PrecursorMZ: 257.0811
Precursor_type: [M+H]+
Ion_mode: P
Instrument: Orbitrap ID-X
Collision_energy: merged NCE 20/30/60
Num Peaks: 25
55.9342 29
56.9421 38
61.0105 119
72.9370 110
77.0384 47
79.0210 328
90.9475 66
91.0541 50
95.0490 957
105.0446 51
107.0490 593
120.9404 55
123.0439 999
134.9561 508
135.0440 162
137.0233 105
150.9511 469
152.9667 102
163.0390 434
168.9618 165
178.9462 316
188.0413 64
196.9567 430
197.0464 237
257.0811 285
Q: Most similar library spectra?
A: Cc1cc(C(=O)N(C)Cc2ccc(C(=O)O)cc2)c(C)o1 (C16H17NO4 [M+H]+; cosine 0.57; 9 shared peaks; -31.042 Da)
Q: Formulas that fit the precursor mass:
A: C15H12O4 (+1.0 ppm), C8H12N6O2S (-1.6 ppm), C8H18ClN2O3P (-2.1 ppm), C9H18Cl2N2O2 (-2.8 ppm), C16H8N4 (-4.2 ppm); 13 CHNOPSFCl formulas within 5 ppm
Q: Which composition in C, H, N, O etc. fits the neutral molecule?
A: C15H12O4
Q: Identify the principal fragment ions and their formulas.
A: 123.0439 C7H7O2+; 107.0490 C7H7O+; 95.0490 C6H7O+
Q: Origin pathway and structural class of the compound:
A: Shikimates and Phenylpropanoids / Isoflavonoids
Q: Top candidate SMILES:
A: O=C1c2ccc(O)cc2OCC1c1ccc(O)cc1
Q: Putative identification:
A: dihydrodaidzein
Q: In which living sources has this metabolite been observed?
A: Pericopsis mooniana, Glycyrrhiza uralensis
